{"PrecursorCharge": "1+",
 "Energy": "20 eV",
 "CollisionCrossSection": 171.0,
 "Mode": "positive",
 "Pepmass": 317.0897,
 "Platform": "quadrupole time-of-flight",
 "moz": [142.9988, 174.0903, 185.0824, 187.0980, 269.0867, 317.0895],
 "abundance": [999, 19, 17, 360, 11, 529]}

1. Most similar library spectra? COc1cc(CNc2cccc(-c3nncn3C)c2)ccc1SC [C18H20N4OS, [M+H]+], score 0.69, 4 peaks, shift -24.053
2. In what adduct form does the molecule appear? [M+H]+
3. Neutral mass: 316.0816
4. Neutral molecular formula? C15H16N4S2
5. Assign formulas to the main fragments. 187.0980 C10H11N4+; 142.9988 C6H7S2+
6. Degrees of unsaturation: 10
7. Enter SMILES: c1(NCc2ccc(SC)s2)cccc(-c2n[nH]c(C)n2)c1
